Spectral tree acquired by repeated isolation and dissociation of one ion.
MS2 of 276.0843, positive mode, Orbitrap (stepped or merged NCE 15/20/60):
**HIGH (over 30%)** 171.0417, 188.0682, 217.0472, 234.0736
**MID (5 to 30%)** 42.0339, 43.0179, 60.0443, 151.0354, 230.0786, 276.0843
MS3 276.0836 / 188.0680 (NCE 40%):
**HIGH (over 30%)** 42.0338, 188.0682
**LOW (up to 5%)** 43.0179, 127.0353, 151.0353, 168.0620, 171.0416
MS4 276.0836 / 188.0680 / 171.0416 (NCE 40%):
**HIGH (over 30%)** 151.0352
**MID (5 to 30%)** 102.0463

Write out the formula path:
C12H13F3NO3+, minus C3H4O3 gives C9H9F3N+, minus H3N gives C9H6F3+
ADDUCT	[M+H]+
FORMULA	C12H12F3NO3
SMILES	CC(=O)NC(C)(C(=O)O)c1cccc(C(F)(F)F)c1
NAME	2-acetamido-2-[3-(trifluoromethyl)phenyl]propanoic acid
